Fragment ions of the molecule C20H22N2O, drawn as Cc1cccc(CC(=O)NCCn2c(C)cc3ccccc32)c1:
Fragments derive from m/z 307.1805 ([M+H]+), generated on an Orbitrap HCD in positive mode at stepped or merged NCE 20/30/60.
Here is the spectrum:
44.0493[0.09]
105.0695[0.68]
132.0805[0.09]
158.0961[0.03]
175.1231[0.05]
176.1070[1.00]
307.1808[0.22]
